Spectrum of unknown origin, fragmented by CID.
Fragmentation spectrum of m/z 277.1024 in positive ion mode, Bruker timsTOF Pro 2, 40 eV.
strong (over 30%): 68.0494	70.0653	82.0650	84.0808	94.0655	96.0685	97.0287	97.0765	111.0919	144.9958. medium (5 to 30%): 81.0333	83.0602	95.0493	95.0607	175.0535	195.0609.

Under [M+H]+, neutral M equals 277.1024 - 1.0073 = 276.0951 Da.
10 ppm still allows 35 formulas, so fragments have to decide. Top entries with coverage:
C11H15ClF2N4 -0.8 ppm, 94%
C9H11F3N6O +1.7 ppm, 89%
C11H17FN2O3S +2.7 ppm, 100%
C14H16N2O2S +6.8 ppm, 89%
C9H17ClN6S +9.9 ppm, 89%
The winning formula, C11H17FN2O3S, shows a +2.7 ppm deviation and RDBE 4.
Fragments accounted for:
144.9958 C5H5O3S+, loss of C6H13FN2
111.0919 C6H11N2+, loss of C5H7FO3S
97.0765 C5H9N2+, loss of C6H9FO3S
84.0808 C5H10N+, loss of C6H8FNO3S
82.0650 C5H8N+, loss of C6H10FNO3S
Putative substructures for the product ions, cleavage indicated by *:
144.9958 *S(=O)(=O)c1ccc(C)o1
111.0919 *N1CCNCC(*)(C)C1
Spectrum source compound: Cc1ccc(S(=O)(=O)N2CCNCC(C)(F)C2)o1, C11H17FN2O3S.
Similar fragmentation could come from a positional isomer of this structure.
